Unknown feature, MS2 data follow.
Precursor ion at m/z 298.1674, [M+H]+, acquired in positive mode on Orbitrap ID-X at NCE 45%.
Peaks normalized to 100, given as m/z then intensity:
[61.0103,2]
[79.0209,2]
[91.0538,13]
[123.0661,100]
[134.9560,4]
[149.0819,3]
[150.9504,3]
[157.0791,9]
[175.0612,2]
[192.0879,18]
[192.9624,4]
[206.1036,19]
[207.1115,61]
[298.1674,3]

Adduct [M+H]+ -> M = 298.1674 - 1.0073 = 297.1601 Da
There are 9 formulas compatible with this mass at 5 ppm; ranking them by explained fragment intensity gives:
C16H19N5O +3.9 ppm, 90%
C13H20FN5O2 +0.1 ppm, 89%
C13H28FNOS2 +1.6 ppm, 43%
C8H21ClFN9 +2.9 ppm, 41%
C14H24N3O2P -1.6 ppm, 5%
Best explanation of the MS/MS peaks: C16H19N5O (+3.9 ppm, RDBE 10).
Formulas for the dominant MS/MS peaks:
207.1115 C9H13N5O+, loss of C7H7
206.1036 C9H12N5O+, loss of toluene (C7H8)
192.0879 C8H10N5O+, loss of C8H10
123.0661 C5H7N4+, loss of C11H13NO
91.0538 C7H7+, loss of C9H13N5O; benzyl/tropylium
Portions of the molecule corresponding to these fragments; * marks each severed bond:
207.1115 *C(C)(C)c1nc(-c2cnn(C)c2N)no1
206.1036 *C(C)(C)c1nc(-c2cnn(C)c2N)no1
91.0538 *Cc1ccccc1
So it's Cn1ncc(-c2noc(C(C)(C)Cc3ccccc3)n2)c1N, which fits C16H19N5O.
